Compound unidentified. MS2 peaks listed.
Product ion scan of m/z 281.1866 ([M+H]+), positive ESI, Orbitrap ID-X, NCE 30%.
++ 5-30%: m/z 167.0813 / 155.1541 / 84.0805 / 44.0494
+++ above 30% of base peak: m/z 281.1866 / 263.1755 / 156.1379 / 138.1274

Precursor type [M+H]+; M(neutral) = 281.1866 - 1.0073 = 280.1793 Da.
The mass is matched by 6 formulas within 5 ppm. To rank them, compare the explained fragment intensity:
C15H24N2O3 +2.3 ppm, 100%
C12H25FN2O4 -1.8 ppm, 65%
C13H26F2N2S +3.0 ppm, 46%
Taking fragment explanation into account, C15H24N2O3 ranks highest (+2.3 ppm; RDBE 5).
Proposed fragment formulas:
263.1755 C15H23N2O2+, loss of water (H2O)
167.0813 C8H11N2O2+, loss of C7H14O
156.1379 C9H18NO+, loss of C6H7NO2
138.1274 C9H16N+, loss of C6H9NO3
44.0494 C2H6N+, loss of C13H19NO3
Fragment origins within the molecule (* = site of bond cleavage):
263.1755 *C(C)(C)C1CCN(Cc2noc3c2COCC3)CC1
156.1379 *CN1CCC(C(C)(C)O)CC1
138.1274 *CN1CCC(C(*)(C)C)CC1
Structure: CC(C)(O)C1CCN(Cc2noc3c2COCC3)CC1 (C15H24N2O3).
